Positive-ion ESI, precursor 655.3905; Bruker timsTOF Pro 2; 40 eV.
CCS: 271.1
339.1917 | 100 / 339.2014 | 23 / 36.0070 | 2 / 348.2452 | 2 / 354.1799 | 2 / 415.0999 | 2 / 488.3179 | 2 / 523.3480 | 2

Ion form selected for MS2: [2M+Na]+
What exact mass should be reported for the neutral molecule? 316.2012
Neutral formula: C16H24N6O
